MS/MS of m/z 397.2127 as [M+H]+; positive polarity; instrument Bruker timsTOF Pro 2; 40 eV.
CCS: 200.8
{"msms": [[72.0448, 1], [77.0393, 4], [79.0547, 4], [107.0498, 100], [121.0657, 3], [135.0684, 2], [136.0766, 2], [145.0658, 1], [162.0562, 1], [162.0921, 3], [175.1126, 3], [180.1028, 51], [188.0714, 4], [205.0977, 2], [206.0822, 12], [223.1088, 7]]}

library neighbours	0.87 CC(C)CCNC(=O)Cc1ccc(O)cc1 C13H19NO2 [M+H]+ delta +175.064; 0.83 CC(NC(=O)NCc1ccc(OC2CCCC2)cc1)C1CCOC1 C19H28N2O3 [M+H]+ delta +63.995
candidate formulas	C23H28N2O4 (+1.3 ppm), C20H29FN2O5 (-1.6 ppm), C21H30F2N2OS (+1.8 ppm); 76 CHNOPSFCl formulas within 10 ppm
formula	C23H28N2O4
fragments	223.1088 C11H15N2O3+, 206.0822 C11H12NO3+, 188.0714 C11H10NO2+, 180.1028 C10H14NO2+, 107.0498 C7H7O+
groups	phenol; urea; benzene ring; morpholine
smiles	O=C(NCc1ccccc1OC1CCCC1)N1CCOC(c2cccc(O)c2)C1
